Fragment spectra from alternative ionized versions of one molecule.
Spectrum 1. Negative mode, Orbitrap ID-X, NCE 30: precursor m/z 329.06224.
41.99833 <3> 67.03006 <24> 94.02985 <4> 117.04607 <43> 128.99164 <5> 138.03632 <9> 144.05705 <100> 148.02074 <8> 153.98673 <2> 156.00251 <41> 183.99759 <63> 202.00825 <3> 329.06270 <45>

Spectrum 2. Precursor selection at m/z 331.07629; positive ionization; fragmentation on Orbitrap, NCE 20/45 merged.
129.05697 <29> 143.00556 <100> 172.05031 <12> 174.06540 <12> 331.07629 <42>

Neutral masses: 330.0695 from 329.06224 as [M-H]-, 330.0690 from 331.07629 as [M+H]+.
What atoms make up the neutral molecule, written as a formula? C16H12ClFN4O. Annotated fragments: from the [M+H]+ precursor, 174.06540 C9H8N3O+; 172.05031 C9H6N3O+; 143.00556 C7H5ClF+. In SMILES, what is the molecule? O=C(NCc1ccc(F)c(Cl)c1)c1ccc(-n2cccn2)nc1.
